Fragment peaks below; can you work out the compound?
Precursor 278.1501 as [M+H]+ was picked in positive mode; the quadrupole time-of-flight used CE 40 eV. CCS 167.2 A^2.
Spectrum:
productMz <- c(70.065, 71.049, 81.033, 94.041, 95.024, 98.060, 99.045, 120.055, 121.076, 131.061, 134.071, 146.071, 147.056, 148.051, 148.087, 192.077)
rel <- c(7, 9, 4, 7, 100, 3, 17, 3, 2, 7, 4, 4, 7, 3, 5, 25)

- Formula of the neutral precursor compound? C14H19N3O3
- Inferred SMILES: O=C(NC1CC(C(=O)O)C1)c1ccnn1C1CCCC1
